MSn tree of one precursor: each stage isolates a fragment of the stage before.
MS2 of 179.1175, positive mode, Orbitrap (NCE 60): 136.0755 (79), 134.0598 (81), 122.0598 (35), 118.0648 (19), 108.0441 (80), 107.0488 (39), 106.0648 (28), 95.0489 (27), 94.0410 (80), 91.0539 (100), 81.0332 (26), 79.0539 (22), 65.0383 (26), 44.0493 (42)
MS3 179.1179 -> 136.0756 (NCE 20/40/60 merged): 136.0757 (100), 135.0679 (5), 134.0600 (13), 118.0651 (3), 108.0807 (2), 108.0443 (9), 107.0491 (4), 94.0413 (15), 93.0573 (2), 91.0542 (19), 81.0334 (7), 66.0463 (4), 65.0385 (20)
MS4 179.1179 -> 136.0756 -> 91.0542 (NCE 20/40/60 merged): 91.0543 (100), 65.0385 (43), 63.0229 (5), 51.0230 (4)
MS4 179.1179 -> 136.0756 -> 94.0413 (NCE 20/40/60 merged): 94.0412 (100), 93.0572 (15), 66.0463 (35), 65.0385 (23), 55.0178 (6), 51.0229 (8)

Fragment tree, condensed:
C10H15N2O+ -(C2H5N)-> C8H10NO+ -(CH3NO)-> C7H7+
C10H15N2O+ -(C2H5N)-> C8H10NO+ -(C2H4N)-> C6H6O+
- Ionized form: [M+H]+
- Molecular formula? C10H14N2O
- Record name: 1-(4-Hydroxyphenyl)piperazine
- Structure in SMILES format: Oc1ccc(N2CCNCC2)cc1
